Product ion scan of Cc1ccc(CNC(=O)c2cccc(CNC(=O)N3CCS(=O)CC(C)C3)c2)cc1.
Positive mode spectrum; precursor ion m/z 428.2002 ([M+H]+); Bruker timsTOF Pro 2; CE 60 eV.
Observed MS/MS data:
174.058   3 C7H12NO2S+; 160.041   20 C9H6NO2+; 148.080   3 C6H14NOS+; 135.044   5; 132.045   3 C8H6NO+; 130.069   17 C6H12NS+; 119.050   27 C8H7O+; 105.070   100 C8H9+; 103.055   7 C8H7+; 103.022   5 C4H7OS+; 101.043   18 C5H9S+; 91.055   16 C7H7+; 89.039   7 C7H5+; 88.022   3 C3H6NS+; 87.027   10 C4H7S+; 84.082   3 C5H10N+; 79.055   11 C6H7+; 77.039   9 C6H5+; 74.007   7 C2H4NS+
CCS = 208.4
